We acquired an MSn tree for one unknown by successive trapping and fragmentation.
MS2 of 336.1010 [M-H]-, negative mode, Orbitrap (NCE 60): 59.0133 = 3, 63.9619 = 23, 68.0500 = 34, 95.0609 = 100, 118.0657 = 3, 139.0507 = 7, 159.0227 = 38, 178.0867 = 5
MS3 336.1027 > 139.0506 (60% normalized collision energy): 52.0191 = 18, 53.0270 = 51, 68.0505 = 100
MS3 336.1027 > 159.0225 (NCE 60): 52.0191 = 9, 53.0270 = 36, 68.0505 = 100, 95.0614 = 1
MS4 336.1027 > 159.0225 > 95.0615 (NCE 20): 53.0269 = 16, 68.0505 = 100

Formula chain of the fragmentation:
C15H18N3O4S- -(C10H11NO2)-> C5H7N2O2S- -(O2S)-> C5H7N2-
- What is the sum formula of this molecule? C15H19N3O4S
- Can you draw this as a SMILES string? OC(=O)CCCc1ccc(NS(=O)(=O)c2c(C)cnn2C)cc1
